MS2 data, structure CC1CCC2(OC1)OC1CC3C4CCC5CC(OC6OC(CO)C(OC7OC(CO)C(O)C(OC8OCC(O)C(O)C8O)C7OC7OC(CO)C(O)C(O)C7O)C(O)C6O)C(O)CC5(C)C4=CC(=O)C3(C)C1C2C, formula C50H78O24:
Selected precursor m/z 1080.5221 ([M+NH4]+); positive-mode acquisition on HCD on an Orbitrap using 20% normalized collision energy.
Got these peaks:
over 30% at m/z 445.2948.
5 to 30% at m/z 115.0386 145.0491 163.0598 295.1024 325.1130 607.3480.
up to 5% at m/z 445.2238.
